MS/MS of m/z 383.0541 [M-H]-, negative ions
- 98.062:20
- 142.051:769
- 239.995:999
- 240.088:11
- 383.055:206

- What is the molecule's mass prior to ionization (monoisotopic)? 384.0603
- Deduce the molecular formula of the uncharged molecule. C13H15F3N2O6S
- What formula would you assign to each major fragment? 142.051 C6H8NO3-
- Unsaturation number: 6
- What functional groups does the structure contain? carboxylic acid, amide, sulfonamide, benzene ring, trifluoromethyl
- Proposed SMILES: CC(NC(=O)CCNS(=O)(=O)c1ccc(OC(F)(F)F)cc1)C(=O)O
- Record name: (2S)-2-{3-[4-(trifluoromethoxy)benzenesulfonamido]propanamido}propanoic acid
- Which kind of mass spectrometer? Bruker timsTOF Pro 2
- Which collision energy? 20 eV
- CCS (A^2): 178.7
